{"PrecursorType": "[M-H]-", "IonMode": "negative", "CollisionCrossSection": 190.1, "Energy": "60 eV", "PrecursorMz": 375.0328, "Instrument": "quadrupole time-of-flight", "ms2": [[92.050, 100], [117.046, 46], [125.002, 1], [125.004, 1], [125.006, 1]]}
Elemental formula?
C16H13ClN4O3S
Give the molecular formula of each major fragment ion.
92.050 C6H6N-
Please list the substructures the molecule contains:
amide; sulfone; benzene ring; aryl chloride
Structure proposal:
c1cc(S(C)(=O)=O)cc(NC(=O)c2cnn(-c3ccccc3)n2)c1Cl
Identify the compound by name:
N-(2-chloro-5-methanesulfonylphenyl)-2-phenyl-2H-1,2,3-triazole-4-carboxamide
